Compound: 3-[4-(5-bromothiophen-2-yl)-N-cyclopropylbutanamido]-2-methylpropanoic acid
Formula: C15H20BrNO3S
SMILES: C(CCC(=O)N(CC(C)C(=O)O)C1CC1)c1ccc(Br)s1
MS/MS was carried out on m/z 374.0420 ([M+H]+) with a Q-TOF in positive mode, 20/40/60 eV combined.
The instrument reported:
70.0658 6 C4H8N+
96.0032 5 C5H4S+
97.0113 4 C5H5S+
98.0962 5 C6H12N+
123.0268 20 C7H7S+
124.0349 22 C7H8S+
126.0919 28 C7H12NO+
134.0190 16 C8H6S+
144.1027 70 C7H14NO2+
152.0298 8 C8H8OS+
174.9220 69 C5H4BrS+
202.9531 10 C7H8BrS+
230.9477 100 C8H8BrOS+
276.1060 4 C15H18NO2S+
294.1157 10 C15H20NO3S+
300.0061 5 C12H15BrNOS+
356.0314 57 C15H19BrNO2S+
374.0414 7 C15H21BrNO3S+
Collision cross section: 169.7
